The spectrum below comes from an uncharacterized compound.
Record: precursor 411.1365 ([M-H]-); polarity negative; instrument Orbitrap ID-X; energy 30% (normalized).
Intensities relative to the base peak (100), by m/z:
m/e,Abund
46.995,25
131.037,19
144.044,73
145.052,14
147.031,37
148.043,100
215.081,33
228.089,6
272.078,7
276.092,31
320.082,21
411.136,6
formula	C22H24N2O4S
smiles	O=C(Cn1ccc2cc(OCc3ccccc3)ccc21)NC(CCSC)C(=O)O
